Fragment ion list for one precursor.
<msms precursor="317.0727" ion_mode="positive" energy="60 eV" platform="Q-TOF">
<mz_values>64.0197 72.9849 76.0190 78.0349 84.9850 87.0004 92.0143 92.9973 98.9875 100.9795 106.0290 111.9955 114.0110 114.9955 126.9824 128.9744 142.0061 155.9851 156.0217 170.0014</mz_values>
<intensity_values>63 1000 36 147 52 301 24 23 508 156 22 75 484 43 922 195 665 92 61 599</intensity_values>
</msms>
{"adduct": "[M+H]+", "formula": "C13H17ClN2O3S", "smiles": "COc1ncc(C(=O)N2CC(C)S(=O)C(C)C2)cc1Cl"}
